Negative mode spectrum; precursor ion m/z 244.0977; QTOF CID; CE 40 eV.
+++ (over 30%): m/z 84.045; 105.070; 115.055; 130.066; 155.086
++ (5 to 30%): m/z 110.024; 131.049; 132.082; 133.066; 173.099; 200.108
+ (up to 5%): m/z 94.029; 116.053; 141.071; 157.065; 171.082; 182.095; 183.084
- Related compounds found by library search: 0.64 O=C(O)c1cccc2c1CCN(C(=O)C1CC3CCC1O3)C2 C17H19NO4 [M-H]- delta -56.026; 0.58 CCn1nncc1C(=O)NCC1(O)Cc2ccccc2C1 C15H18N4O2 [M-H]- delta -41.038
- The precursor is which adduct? [M-H]-
- Formula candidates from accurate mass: C14H15NO3 (-0.9 ppm), C7H15N7OS (-3.7 ppm), C11H16FNO4 (-5.5 ppm); 11 CHNOPSFCl formulas within 10 ppm
- Which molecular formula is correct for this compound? C14H15NO3
- Which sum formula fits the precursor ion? C14H14NO3-
- Structural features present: carboxylic acid; amide; benzene ring
- Connectivity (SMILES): O=C(O)C1CC1C(=O)NCC1Cc2ccccc21
